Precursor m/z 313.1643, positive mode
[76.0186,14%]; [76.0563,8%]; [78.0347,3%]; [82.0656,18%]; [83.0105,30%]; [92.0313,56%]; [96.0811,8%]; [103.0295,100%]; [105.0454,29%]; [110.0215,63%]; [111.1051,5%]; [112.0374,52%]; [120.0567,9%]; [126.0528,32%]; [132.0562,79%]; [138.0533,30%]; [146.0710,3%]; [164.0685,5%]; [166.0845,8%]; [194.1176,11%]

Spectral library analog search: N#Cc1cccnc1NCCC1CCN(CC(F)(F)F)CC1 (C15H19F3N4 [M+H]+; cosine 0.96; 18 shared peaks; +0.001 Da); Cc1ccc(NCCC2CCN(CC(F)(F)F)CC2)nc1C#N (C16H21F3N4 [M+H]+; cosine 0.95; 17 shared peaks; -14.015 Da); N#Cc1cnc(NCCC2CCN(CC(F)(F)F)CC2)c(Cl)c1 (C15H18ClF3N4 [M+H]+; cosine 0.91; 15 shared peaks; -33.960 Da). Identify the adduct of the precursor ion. [M+H]+. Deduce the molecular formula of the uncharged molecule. C15H19F3N4. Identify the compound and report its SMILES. N#Cc1ccc(NCCC2CCN(CC(F)(F)F)CC2)nc1. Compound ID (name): 6-({2-[1-(2,2,2-trifluoroethyl)piperidin-4-yl]ethyl}amino)pyridine-3-carbonitrile. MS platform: Bruker timsTOF Pro 2. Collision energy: 60 eV. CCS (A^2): 174.5.
